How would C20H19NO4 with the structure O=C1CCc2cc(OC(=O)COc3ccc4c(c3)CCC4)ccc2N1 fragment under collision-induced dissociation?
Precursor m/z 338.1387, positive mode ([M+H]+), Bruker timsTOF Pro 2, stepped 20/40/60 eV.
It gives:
major (> 30 %): [338.1392 [C20H20NO4+], 164.0709 [C9H10NO2+], 163.0632 [C9H9NO2+]]
moderate (5–30 %): [162.0554 [C9H8NO2+], 147.0806 [C10H11O+], 135.0680 [C8H9NO+], 122.0605 [C7H8NO+]]
